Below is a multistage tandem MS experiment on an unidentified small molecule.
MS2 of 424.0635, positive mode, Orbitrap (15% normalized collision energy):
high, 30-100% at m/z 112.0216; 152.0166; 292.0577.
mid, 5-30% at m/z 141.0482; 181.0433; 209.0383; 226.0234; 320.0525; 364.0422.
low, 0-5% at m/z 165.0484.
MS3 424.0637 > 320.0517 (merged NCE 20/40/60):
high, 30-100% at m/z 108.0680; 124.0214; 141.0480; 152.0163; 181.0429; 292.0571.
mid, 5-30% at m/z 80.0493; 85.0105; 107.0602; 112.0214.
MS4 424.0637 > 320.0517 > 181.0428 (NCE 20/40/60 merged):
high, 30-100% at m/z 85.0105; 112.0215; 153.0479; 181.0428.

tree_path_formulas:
C17H18N3O6S2+ -(C3H4O4)-> C14H14N3O2S2+ -(C6H5NOS)-> C8H9N2OS+
ADDUCT: [M+H]+
FORMULA: C17H17N3O6S2
NAME: cephapirin
SMILES: CC(=O)OCC1=C(C(=O)O)N2C(=O)C(NC(=O)CSc3ccncc3)C2SC1
